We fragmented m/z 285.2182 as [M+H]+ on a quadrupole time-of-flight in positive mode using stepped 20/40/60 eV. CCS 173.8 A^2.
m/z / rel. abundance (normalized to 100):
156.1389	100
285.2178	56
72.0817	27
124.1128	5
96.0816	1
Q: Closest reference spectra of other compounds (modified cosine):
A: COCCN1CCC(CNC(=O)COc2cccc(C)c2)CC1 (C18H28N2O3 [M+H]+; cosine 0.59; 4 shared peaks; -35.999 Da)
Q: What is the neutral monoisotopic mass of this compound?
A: 284.2100
Q: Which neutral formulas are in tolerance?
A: C15H28N2O3 (+3.3 ppm), C15H28F4 (-6.3 ppm), C8H25FN8O2 (+8.7 ppm), C10H26F2N6O (-9.5 ppm); 5 CHNOPSFCl formulas within 10 ppm
Q: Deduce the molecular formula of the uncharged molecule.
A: C15H28N2O3
Q: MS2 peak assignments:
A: 156.1389 C9H18NO+, 124.1128 C8H14N+, 72.0817 C4H10N+
Q: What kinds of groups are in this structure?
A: amide, methoxy, tertiary amine, piperidine
Q: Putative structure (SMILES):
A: COCC1CCCN(C(C)C(=O)NCC2CCCO2)C1
